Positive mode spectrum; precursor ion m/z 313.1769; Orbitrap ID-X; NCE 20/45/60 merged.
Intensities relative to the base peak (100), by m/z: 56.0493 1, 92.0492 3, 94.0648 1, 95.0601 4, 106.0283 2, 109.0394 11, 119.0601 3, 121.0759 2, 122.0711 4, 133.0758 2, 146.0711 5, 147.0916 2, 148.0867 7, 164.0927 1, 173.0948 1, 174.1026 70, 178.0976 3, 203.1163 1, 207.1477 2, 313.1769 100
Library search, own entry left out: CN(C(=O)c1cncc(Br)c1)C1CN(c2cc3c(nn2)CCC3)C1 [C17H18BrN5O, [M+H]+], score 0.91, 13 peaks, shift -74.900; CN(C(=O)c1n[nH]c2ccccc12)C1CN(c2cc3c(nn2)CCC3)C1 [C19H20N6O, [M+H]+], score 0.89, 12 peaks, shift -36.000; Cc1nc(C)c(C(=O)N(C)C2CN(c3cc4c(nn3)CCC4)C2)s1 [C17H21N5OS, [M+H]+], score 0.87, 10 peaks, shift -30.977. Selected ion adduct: [M+H]+. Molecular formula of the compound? C16H20N6O. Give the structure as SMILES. CN(C(=O)c1ccnn1C)C1CN(c2cc3c(nn2)CCC3)C1.
